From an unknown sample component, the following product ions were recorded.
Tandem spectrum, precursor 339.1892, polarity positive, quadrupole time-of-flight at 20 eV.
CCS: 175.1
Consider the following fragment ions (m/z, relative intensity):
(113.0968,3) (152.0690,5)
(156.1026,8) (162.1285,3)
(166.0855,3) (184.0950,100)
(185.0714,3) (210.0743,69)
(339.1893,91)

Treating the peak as [M+H]+ leaves a neutral of 339.1892 - 1.0073 = 338.1819 Da.
Elemental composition C15H25F3N2O3 (+0.6 ppm, RDBE 3), picked from 33 formulas within 10 ppm.
Which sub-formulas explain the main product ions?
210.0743 C8H11F3NO2+, loss of C7H15NO
184.0950 C7H13F3NO+, loss of C8H13NO2
166.0855 C9H12NO2+, loss of C6H14F3NO
156.1026 C8H14NO2+, loss of C7H12F3NO
152.0690 C6H9F3N+, loss of C9H17NO3
Our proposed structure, C1(OC)(C(F)(F)F)CCN(C(=O)NCCC2CCOCC2)CC1, matches the formula C15H25F3N2O3.
